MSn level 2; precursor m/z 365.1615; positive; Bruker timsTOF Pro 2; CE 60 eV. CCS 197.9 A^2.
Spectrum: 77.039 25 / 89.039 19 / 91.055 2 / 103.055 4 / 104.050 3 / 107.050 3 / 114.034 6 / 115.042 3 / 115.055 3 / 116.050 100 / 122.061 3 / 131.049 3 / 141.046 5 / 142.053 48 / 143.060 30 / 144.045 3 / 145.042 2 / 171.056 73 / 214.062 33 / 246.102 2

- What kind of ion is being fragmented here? [M+H]+
- How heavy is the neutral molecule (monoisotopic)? 364.1535
- What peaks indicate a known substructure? 77.039 = phenyl
- Deduce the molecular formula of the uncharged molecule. C20H20N4O3
- Enter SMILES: CCOc1ccc(NC(=O)c2cc(C(N)=O)n(-c3ccccc3)n2)c(C)c1
- Common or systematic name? N3-(4-ethoxy-2-methylphenyl)-1-phenyl-1H-pyrazole-3,5-dicarboxamide
